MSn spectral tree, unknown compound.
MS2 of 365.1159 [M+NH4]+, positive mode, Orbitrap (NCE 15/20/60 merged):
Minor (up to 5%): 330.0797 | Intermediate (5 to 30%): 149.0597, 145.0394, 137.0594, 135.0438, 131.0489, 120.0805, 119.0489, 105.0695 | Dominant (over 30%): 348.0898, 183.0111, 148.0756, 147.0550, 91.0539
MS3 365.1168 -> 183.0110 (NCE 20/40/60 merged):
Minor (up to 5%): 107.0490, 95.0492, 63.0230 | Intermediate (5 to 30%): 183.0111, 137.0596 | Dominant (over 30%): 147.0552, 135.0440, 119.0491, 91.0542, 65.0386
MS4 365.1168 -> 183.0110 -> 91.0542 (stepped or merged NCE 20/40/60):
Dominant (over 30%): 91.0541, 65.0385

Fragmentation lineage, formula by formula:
C17H21N2O5S+ -(C9H14N2O2)-> C8H7O3S+ -(CO3S)-> C7H7+
1. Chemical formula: C17H17NO5S
2. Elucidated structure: O=C(O)c1cccc(CCNS(=O)(=O)c2ccc3c(c2)CCO3)c1
